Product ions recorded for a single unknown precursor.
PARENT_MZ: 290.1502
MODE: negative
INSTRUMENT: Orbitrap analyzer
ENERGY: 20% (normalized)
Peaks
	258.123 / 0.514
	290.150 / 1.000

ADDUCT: [M-H]-
FORMULA: C15H21N3O3
SMILES: COC1(CNc2cc(C)nc3onc(C)c23)CCOCC1
